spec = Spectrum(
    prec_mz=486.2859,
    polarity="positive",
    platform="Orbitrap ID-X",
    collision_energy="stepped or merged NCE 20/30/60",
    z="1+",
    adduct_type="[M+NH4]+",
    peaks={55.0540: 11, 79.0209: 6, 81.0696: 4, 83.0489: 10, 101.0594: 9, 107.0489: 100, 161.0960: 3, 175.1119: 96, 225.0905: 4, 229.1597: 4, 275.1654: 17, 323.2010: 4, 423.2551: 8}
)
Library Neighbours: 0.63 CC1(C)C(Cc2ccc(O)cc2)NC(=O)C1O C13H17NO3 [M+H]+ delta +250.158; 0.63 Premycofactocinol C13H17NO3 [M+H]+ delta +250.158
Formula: C28H36O6
Precursor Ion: C28H40NO6+
Fragments: 275.1654 C17H23O3+; 175.1119 C12H15O+; 55.0540 C4H7+
Class: Diphenylmethanes
Smiles: CCC(C)(Oc1ccc(C2(c3ccc(OC(C)(CC)C(=O)O)cc3)CCCCC2)cc1)C(=O)O
Name: clinofibrate
